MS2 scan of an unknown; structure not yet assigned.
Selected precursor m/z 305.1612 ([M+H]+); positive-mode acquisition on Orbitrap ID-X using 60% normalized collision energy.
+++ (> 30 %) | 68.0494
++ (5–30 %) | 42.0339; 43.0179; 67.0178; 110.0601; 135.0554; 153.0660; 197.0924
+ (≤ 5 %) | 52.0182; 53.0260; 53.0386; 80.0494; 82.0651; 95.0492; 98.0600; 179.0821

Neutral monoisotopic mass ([M+H]+): 305.1612 - 1.0073 = 304.1539 Da
Of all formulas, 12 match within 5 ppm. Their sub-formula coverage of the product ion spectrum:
C15H20N4O3 +1.3 ppm, 100%
C12H21FN4O4 -2.5 ppm, 87%
C13H25N2O4P -4.2 ppm, 87%
C9H21N8O2P +4.7 ppm, 88%
Fragments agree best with C15H20N4O3, which has 8 rings plus double bonds and a +1.3 ppm error.
Diagnostic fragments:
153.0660 C7H9N2O2+, loss of C8H12N2O
135.0554 C7H7N2O+, loss of C8H14N2O2
110.0601 C6H8NO+, loss of C9H13N3O2
68.0494 C4H6N+, loss of C11H15N3O3
67.0178 C4H3O+, loss of C11H18N4O2
43.0179 C2H3O+, loss of C13H18N4O2
42.0339 C2H4N+, loss of C13H17N3O3
Substructure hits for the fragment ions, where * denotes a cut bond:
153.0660 *C(=O)NCc1c(C)noc1C
110.0601 *Cc1c(C)noc1C
Final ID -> Cc1noc(C)c1CNC(=O)c1n[nH]c2c1CC(C)OC2C | C15H20N4O3
